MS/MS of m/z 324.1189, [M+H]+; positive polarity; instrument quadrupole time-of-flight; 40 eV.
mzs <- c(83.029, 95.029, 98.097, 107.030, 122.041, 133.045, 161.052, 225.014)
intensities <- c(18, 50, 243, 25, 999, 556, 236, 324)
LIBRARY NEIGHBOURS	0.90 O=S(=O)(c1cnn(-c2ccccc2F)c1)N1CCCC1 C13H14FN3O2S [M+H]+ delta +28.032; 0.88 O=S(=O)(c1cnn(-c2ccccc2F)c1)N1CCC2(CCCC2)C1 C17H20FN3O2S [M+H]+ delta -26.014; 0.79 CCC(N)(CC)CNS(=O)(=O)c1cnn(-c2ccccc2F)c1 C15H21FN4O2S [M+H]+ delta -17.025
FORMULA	C15H18FN3O2S
GROUPS	sulfonamide, benzene ring, pyrrolidine, pyrazole, aryl fluoride
SMILES	CCC1CCN(S(=O)(=O)c2cnn(-c3ccccc3F)c2)C1
NAME	4-[(3-ethylpyrrolidin-1-yl)sulfonyl]-1-(2-fluorophenyl)-1H-pyrazole
